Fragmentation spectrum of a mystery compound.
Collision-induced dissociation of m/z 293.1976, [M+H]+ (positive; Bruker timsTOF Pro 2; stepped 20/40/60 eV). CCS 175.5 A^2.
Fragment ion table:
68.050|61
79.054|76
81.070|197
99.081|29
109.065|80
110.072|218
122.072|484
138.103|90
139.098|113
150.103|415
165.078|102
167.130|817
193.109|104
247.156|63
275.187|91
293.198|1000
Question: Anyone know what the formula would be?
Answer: C15H24N4O2
Question: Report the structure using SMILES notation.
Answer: Cn1c(CNC(=O)C2(O)CCCCC2)nnc1C1CCC1
